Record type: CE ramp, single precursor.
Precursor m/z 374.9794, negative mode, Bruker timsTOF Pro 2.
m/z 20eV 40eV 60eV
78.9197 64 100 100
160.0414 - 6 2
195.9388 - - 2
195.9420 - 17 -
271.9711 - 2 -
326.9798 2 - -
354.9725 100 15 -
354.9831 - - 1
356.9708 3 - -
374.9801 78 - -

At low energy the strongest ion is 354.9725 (C16H8BrN2O3-), but at high energy 78.9197 (Br-) outgrows it.
{"adduct": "[M-H]-", "fragments": "354.9725 C16H8BrN2O3-, 78.9197 Br-", "formula": "C16H10BrFN2O3", "name": "N-(4-bromo-2-fluorophenyl)-2-methyl-1,3-dioxo-2,3-dihydro-1H-isoindole-5-carboxamide", "smiles": "CN1C(=O)c2ccc(C(=O)Nc3ccc(Br)cc3F)cc2C1=O"}
